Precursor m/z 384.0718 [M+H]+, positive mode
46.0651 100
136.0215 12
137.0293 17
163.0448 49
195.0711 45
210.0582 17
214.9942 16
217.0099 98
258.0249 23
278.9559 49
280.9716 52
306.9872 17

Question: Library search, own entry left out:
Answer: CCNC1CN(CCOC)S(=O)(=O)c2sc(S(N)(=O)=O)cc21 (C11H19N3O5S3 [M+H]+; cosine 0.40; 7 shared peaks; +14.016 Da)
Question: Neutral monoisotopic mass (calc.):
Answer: 383.0643
Question: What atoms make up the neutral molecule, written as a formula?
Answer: C12H21N3O5S3
Question: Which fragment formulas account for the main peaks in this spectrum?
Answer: 306.9872 C9H11N2O4S3+; 280.9716 C7H9N2O4S3+; 278.9559 C7H7N2O4S3+; 258.0249 C10H12NO3S2+; 217.0099 C7H9N2O2S2+; 214.9942 C7H7N2O2S2+; 137.0293 C7H7NS+; 46.0651 C2H8N+
Question: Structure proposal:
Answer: c12cc(S(N)(=O)=O)sc1S(=O)(=O)N(CCCOC)CC2NCC
Question: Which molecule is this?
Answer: Brinzolamide
Question: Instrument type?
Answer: Orbitrap ID-X
Question: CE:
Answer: NCE 30
